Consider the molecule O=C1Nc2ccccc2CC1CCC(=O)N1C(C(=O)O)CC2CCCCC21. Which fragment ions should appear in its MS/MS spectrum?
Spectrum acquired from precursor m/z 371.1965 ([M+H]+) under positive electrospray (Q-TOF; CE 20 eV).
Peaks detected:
ABUNDANT, 30-100%: 170.118 [C9H16NO2+] 202.087 [C12H12NO2+] 371.197 [C21H27N2O4+]
LESS ABUNDANT, 5-30%: 174.092 [C11H12NO+]
LOW ABUNDANCE, 0-5%: 124.113 [C8H14N+]
